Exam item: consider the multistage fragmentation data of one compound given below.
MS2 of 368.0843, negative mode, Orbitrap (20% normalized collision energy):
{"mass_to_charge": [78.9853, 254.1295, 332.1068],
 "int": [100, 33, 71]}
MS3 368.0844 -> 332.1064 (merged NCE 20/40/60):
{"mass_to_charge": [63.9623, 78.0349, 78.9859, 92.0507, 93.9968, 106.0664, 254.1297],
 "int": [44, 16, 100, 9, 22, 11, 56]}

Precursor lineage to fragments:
C16H19ClN3O3S- -(ClH)-> C16H18N3O3S-
ADDUCT: [M+Cl]-
FORMULA: C16H19N3O3S
SMILES: c1(N(CC(=O)NCc2ccncc2)S(C)(=O)=O)ccc(C)cc1
NAME: 2-[4-methyl(methylsulfonyl)anilino]-N-(4-pyridinylmethyl)acetamide
